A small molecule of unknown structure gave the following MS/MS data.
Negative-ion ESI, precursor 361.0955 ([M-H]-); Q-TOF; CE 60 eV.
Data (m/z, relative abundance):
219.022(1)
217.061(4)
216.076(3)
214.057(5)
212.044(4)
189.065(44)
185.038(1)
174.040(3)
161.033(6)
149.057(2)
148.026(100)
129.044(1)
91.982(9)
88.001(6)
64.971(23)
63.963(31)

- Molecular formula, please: C14H17F3N4O2S
- Annotated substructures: nitrile, sulfonamide, imidazole, trifluoromethyl
- What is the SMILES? C1CC1(C#N)CS(=O)(=O)NCC1CCc2nc(C(F)(F)F)cn2C1
